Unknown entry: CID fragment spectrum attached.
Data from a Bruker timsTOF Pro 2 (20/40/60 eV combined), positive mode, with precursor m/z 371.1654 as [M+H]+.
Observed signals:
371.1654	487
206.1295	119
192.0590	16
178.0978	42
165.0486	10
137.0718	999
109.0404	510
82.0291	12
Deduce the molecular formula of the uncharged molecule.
C18H22N6OS
Annotation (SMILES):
CCn1cc(C(=O)N2CCN(c3ncnc4sc(C)cc34)CC2)c(C)n1
